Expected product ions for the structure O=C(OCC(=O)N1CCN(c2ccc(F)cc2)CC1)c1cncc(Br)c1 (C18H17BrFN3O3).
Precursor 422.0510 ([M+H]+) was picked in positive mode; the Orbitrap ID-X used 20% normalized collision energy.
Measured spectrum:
135.0439 0.03
179.0981 0.03
181.1135 0.41
183.9393 0.76
185.9548 0.23
221.1083 0.04
237.1035 0.04
241.9447 0.18
364.0450 0.05
379.0080 0.03
422.0509 1.00
